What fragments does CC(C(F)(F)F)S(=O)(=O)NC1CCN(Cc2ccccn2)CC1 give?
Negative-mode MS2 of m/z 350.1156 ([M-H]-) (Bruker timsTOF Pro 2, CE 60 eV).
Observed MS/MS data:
	63.963 <0.308> <O2S->
	64.971 <0.086> <HO2S->
	78.973 <0.027> <HNO2S->
	82.960 <0.031>
	106.066 <0.761> <C7H8N->
	170.029 <1.000> <C7H8NO2S->
	197.038 <0.089>
